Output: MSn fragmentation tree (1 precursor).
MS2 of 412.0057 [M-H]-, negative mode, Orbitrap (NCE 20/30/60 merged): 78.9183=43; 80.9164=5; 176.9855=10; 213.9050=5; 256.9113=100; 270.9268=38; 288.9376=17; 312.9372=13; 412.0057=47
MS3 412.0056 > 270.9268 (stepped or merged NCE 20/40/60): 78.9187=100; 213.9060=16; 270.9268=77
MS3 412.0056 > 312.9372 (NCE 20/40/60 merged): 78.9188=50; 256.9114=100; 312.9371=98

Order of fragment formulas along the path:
C16H16BrClN3O3- -(C7H11NO2)-> C9H5BrClN2O-
C16H16BrClN3O3- -(C5H9NO)-> C11H7BrClN2O2-
formula	C16H17BrClN3O3
smiles	O=C(CC1NCCCC1O)Cn1cnc2cc(Br)c(Cl)cc2c1=O
name	Halofuginone
